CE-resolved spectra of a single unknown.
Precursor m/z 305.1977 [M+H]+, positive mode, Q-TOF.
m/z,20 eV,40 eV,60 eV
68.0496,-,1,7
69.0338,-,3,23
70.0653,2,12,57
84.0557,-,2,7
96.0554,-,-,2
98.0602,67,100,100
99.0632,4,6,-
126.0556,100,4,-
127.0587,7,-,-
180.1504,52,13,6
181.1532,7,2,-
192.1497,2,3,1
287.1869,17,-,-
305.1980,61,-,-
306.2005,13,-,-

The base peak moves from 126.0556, C6H8NO2+, at the lowest energy to 98.0602, C5H8NO+, at the highest.
1. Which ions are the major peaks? 287.1869 C16H23N4O+, 180.1504 C10H18N3+, 126.0556 C6H8NO2+, 98.0602 C5H8NO+, 70.0653 C4H8N+, 69.0338 C4H5O+
2. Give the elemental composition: C16H24N4O2
3. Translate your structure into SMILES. O=C(CN1CCCC1=O)Nc1cc(C2CCCCCC2)[nH]n1
4. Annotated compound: N-(5-cycloheptyl-1H-pyrazol-3-yl)-2-(2-oxopyrrolidin-1-yl)acetamide
